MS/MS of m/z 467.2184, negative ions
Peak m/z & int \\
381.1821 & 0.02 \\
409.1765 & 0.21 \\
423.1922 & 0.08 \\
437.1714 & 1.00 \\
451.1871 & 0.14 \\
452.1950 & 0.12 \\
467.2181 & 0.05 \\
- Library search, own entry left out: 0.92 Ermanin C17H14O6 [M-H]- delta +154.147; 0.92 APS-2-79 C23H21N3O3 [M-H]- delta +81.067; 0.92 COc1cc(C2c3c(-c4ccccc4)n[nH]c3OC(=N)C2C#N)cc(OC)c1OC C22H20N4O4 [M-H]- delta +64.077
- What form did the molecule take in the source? [M-H]-
- So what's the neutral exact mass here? 468.2274
- Provide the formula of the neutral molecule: C27H28N6O2
- Observed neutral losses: CH3 (a methyl radical) to 452.1950
- How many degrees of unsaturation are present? 17
- Functional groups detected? methoxy, tertiary amine, aniline nitrogen, benzene ring, piperazine, imidazole
- Compound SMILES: COc1ccc(-c2nc3ccc(-c4nc5ccc(N6CCN(C)CC6)cc5[nH]4)cc3[nH]2)cc1OC
- Instrument: Orbitrap ID-X
- Which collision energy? NCE 45
